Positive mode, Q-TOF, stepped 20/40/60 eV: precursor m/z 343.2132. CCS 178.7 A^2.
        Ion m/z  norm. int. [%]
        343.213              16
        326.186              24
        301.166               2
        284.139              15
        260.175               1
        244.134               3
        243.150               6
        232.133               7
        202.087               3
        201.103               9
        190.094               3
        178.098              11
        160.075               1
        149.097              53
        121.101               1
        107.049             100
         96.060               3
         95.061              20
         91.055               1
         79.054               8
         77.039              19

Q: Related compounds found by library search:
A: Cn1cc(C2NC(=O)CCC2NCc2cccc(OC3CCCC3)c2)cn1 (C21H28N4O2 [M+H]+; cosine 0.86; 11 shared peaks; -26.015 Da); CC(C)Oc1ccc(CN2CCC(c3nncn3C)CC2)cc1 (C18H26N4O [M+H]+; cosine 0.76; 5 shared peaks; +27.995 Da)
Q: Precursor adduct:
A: [M+H]+
Q: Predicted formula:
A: C19H26N4O2
Q: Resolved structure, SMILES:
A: CC(C)Oc1cccc(CNC2CCC(=O)NC2c2ccnn2C)c1
